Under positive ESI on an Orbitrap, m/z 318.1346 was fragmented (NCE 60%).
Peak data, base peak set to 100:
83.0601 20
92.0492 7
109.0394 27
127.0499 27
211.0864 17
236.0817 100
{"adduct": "[M+H]+", "fragments": "236.0817 C14H10N3O+; 109.0394 C5H5N2O+; 83.0601 C4H7N2+", "formula": "C18H15N5O", "groups": "amide; benzene ring; imidazole; pyrazole", "smiles": "Cn1ccc(C(=O)Nc2ccc(-c3nc4ccccc4[nH]3)cc2)n1"}
